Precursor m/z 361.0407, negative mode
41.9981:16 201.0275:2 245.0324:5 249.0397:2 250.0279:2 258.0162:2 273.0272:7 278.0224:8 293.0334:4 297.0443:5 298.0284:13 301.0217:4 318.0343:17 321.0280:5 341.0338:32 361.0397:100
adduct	[M-H]-
neutral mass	362.0490
formula	C15H8F6N2O2
fragments	341.0338 C15H6F5N2O2-; 297.0443 C14H6F5N2-; 273.0272 C14H4F3N2O-; 245.0324 C13H4F3N2-; 41.9981 CNO-
diagnostic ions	41.9981 = cyanate
rdbe	10
class	Phenylbenzimidazoles
smiles	O=c1[nH]c2cc(C(F)(F)F)ccc2n1-c1cc(C(F)(F)F)ccc1O
instrument	Orbitrap ID-X
collision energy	stepped or merged NCE 20/45/60
